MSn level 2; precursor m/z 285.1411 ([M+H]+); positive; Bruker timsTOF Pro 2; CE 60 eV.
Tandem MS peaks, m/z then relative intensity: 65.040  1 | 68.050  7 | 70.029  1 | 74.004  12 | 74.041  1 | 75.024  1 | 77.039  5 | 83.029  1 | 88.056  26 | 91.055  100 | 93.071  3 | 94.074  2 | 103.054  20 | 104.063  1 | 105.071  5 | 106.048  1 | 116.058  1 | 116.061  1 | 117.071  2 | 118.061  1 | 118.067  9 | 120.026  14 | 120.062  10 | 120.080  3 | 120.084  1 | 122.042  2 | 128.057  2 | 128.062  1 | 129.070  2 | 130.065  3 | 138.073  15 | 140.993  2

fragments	138.073 C5H10F2NO+; 120.062 C5H8F2N+; 120.026 C4H4F2NO+; 118.067 C5H9FNO+; 103.054 C8H7+; 91.055 C7H7+; 88.056 C4H7FN+; 68.050 C4H6N+
formula	C14H18F2N2O2
rdbe	6
smiles	NCC(C(=O)N1CCOCC(F)(F)C1)c1ccccc1
